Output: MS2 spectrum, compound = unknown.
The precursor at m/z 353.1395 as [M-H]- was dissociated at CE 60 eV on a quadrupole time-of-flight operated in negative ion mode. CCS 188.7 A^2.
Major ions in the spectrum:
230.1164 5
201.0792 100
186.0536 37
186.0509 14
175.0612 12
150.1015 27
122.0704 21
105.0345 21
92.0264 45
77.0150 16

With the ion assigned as [M-H]-, the free molecule has mass 353.1395 + 1.0073 = 354.1468.
Formula: C16H23ClN4O3, +2.6 ppm, RDBE 7 (one of 72 candidates at 10 ppm).
Product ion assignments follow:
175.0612 C8H7N4O-, loss of C8H15ClO2
122.0704 C6H8N3-, loss of C10H14ClNO3
105.0345 C7H5O-, loss of C9H17ClN4O2
77.0150 C4HN2-, loss of C12H21ClN2O3
Everything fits c1nc(N(CC)CC)nc(C(=O)NC2(C(=O)O)CCCCC2)c1Cl, a C16H23ClN4O3 molecule.
